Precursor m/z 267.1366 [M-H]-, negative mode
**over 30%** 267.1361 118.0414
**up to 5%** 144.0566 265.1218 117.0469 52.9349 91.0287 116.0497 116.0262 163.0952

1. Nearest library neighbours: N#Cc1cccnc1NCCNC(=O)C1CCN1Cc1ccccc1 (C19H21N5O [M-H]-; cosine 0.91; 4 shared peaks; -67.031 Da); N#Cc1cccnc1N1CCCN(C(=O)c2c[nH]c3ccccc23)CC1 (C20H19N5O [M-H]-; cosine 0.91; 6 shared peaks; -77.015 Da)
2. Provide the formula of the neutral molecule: C14H16N6
3. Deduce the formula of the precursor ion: C14H15N6-
4. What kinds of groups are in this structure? nitrile, pyridine, pyrazole
5. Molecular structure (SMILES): c1cnc(NC2CNc3c(c(C)nn3C)C2)c(C#N)c1
6. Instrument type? Bruker timsTOF Pro 2
7. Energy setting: stepped 20/40/60 eV
8. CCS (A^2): 166.0
